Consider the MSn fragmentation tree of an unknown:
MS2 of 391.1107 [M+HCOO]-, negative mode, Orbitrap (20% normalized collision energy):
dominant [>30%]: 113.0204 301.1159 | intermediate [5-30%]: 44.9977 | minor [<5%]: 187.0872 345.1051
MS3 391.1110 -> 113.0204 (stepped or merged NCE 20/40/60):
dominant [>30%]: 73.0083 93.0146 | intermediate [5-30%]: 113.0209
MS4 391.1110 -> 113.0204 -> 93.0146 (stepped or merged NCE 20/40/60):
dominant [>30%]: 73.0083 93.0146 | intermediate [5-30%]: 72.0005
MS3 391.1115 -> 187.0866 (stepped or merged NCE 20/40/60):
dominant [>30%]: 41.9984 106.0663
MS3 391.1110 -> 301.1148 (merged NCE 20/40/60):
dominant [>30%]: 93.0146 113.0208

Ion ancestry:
C19H17F2N2O5- -(C8H6F2O4)-> C11H11N2O-
C19H17F2N2O5- -(C2H2O4)-> C17H15F2N2O-
- Molecular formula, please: C18H16F2N2O3
- Deduced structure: Cc1ccc(N2CC(CNC(=O)c3c(F)cccc3F)OC2=O)cc1
